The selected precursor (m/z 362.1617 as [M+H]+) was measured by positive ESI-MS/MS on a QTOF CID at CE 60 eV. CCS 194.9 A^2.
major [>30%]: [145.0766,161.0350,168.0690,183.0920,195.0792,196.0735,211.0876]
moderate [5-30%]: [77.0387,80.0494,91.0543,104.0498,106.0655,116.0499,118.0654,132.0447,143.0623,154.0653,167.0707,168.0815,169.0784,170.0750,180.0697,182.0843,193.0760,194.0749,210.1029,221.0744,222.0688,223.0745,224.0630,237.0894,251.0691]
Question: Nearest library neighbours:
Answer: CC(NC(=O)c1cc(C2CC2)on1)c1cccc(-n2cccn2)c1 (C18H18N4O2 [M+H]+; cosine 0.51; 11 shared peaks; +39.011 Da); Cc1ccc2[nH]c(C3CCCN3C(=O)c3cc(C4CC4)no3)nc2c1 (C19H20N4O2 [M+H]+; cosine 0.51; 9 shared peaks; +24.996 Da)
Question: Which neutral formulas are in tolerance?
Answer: C13H25F2NO8 (-1.1 ppm), C20H19N5O2 (+1.5 ppm), C13H24FN7S2 (+7.1 ppm), C9H25ClFN9OS (-8.6 ppm); 66 CHNOPSFCl formulas within 10 ppm
Question: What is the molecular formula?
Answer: C20H19N5O2
Question: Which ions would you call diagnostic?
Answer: 77.0387 = phenyl
Question: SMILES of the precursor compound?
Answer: Cc1ncn(Cc2cccc(NC(=O)c3cc(-c4ccco4)[nH]n3)c2)c1C
